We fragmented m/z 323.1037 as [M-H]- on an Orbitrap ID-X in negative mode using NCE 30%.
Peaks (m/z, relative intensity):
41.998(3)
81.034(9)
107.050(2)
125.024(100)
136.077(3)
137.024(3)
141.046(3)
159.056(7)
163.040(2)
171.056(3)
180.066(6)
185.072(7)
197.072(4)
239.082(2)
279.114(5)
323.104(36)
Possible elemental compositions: C18H16N2O4 (-0.1 ppm), C8H20ClF3N6S (-0.3 ppm), C14H23F2O2PS (-4.5 ppm); 31 CHNOPSFCl formulas within 5 ppm. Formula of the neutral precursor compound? C18H16N2O4. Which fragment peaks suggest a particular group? 41.998 = cyanate. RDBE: 12. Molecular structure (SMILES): Cc1cc(OC2CN(C(=O)c3ccc4[nH]ccc4c3)C2)cc(=O)o1.
